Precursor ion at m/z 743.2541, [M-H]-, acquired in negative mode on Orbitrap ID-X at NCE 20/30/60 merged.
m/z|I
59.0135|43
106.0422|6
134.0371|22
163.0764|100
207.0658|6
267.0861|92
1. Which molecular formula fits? C37H44O16
2. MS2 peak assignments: 267.0861 C13H15O6-, 207.0658 C11H11O4-, 163.0764 C10H11O2-, 134.0371 C8H6O2-, 106.0422 C7H6O-, 59.0135 C2H3O2-
3. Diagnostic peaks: 59.0135 = acetate or sugar cross-ring ion
4. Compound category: Organooxygen compounds / Carbohydrates and carbohydrate conjugates
5. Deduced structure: O=C(OC(C)C(O)(Cc1ccc(O)cc1)C(=O)OCc1ccc(OC2OC(CO)C(O)C(O)C2O)cc1)C(O)(Cc1ccc(O)cc1)C(C)OC(C)=O
